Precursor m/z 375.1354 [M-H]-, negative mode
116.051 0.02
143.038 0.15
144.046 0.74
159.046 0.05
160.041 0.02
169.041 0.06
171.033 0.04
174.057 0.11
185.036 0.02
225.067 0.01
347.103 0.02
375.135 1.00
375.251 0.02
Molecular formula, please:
C22H20N2O4
Elemental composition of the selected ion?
C22H19N2O4-
Peak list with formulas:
174.057 C10H8NO2-, 144.046 C9H6NO-, 143.038 C9H5NO-
Which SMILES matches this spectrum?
CCOc1cccc2cc(C(C)NC(=O)c3c[nH]c(=O)c4ccccc34)oc12
Instrument:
Bruker timsTOF Pro 2
Collision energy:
stepped 20/40/60 eV
Collision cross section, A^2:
196.8
